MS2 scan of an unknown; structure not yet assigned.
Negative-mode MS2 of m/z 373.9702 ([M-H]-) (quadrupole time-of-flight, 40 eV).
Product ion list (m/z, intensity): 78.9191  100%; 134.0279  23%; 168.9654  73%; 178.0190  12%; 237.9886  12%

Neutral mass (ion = [M-H]-): 373.9702 + 1.0073 = 374.9775 Da.
Allowing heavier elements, C13H14BrNO5S fits at -0.3 ppm (RDBE 7).
Interpreting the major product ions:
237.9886 C10H9BrNO-, loss of C3H4O4S
178.0190 C5H8NO4S-, loss of C8H5BrO
168.9654 C7H6Br-, loss of C6H7NO5S
134.0279 C4H8NO2S-, loss of C9H5BrO3
78.9191 Br-, loss of C13H13NO5S; bromide
Compound: 4-[2-(4-bromophenyl)acetyl]-1,1-dioxo-1lambda6-thiomorpholine-3-carboxylic acid. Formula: C13H14BrNO5S. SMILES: O=C(O)C1CS(=O)(=O)CCN1C(=O)Cc1ccc(Br)cc1.
